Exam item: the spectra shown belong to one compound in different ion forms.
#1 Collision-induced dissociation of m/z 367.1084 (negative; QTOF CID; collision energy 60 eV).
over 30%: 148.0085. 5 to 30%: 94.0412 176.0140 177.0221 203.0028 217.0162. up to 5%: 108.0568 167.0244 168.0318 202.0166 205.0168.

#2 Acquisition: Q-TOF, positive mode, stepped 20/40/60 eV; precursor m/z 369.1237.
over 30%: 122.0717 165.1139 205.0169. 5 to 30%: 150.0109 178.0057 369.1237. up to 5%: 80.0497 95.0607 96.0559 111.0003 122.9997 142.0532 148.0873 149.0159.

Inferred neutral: 368.1157 from 367.1084 as [M-H]-, 368.1164 from 369.1237 as [M+H]+
Write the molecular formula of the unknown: C18H17ClN6O
Fragment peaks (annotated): from the [M-H]- precursor, 217.0162 C11H6ClN2O-; 203.0028 C10H4ClN2O-; 202.0166 C10H5ClN3-; 177.0221 C9H6ClN2-; 94.0412 C4H4N3-
Q: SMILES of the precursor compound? O=C(c1c[nH]nc1-c1ccc(Cl)cc1)N1CCN(c2ncccn2)CC1
